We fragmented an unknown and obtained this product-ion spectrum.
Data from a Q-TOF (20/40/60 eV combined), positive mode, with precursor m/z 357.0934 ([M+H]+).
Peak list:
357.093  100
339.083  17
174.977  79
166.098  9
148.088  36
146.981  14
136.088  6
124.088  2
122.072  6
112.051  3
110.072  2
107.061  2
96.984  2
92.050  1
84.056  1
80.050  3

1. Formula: C15H15ClF2N4O2
2. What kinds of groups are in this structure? amide; benzene ring; aryl fluoride; aryl chloride
3. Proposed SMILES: Cc1n[nH]c(C2CCC(CNC(=O)c3ccc(F)c(Cl)c3F)O2)n1
